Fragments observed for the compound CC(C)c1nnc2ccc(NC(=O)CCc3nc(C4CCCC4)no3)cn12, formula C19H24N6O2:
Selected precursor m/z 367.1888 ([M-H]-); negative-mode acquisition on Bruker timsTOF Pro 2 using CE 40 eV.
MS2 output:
(150.0820,59)|(160.0876,30) <C9H10N3->|(175.0990,999) <C9H11N4->|(214.0876,100)|(230.1158,79)
CCS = 221.1
